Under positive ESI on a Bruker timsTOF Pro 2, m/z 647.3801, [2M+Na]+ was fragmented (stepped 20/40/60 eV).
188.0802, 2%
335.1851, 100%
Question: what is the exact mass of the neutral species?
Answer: 312.1950
Question: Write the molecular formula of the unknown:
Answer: C18H24N4O
Question: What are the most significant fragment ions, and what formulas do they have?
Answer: 335.1851 C18H24N4NaO+
Question: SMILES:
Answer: C(=O)(NC(C)Cc1cc(C)[nH]n1)N1CCCc2ccccc2C1
